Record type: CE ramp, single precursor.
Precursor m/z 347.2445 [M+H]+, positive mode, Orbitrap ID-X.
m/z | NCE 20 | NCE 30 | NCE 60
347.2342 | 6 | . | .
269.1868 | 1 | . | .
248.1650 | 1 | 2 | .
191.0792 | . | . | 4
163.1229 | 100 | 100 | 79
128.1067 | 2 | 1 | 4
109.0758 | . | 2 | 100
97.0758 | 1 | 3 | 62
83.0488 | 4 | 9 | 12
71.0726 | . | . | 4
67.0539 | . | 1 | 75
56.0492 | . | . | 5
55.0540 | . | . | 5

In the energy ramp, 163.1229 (C10H15N2+) starts as the base peak and 109.0758 (C6H9N2+) ends as it.
fragments	163.1229 C10H15N2+, 109.0758 C6H9N2+, 97.0758 C5H9N2+, 83.0488 C5H7O+, 67.0539 C5H7+
formula	C19H30N4O2
smiles	c1(CN2CCN(C(=O)C3CCCO3)CC2)cn(C)nc1C1CCCC1
